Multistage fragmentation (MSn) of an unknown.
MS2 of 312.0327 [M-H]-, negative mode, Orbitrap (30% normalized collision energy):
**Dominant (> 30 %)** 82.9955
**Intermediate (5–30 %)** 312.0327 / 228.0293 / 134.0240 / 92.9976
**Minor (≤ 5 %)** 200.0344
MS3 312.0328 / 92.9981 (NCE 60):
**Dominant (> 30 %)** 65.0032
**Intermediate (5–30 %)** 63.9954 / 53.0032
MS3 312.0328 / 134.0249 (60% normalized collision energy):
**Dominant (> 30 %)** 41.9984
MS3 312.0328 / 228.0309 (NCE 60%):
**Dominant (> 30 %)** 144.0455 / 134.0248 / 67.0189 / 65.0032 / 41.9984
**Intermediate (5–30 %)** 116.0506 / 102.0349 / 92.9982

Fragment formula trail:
C16H10NO4S-, minus C11H9NO2S gives C5HO2-
C16H10NO4S-, minus C9H6O2S gives C7H4NO2-
C16H10NO4S-, minus C4H4S gives C12H6NO4-
1. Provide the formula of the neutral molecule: C16H11NO4S
2. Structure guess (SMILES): O=C(Oc1cccc(NC(=O)c2cccs2)c1)c1ccco1
